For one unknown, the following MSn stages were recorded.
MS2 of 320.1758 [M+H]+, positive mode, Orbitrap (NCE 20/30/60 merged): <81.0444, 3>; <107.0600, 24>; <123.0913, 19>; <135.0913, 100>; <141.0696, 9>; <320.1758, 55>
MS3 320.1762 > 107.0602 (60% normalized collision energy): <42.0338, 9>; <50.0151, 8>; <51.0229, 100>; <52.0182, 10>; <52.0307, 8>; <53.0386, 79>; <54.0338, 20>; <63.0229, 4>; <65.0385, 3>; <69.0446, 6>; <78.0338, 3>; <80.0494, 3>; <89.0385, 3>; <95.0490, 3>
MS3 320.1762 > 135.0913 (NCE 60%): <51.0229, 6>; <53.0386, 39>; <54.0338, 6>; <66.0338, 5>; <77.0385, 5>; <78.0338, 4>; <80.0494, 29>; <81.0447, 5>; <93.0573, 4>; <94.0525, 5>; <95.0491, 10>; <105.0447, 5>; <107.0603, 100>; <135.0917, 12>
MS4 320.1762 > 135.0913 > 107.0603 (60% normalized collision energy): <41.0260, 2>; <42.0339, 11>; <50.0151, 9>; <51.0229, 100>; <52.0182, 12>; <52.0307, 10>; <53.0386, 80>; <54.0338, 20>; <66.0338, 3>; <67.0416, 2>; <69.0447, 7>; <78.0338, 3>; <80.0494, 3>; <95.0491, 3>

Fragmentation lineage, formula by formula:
C20H22N3O+ -(C14H15NO)-> C6H7N2+
C20H22N3O+ -(C12H11NO)-> C8H11N2+ -(C2H4)-> C6H7N2+
Determine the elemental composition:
C20H21N3O
Can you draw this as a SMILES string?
O=C(Cc1cccc2ccccc12)NCc1cnn2c1CCCC2
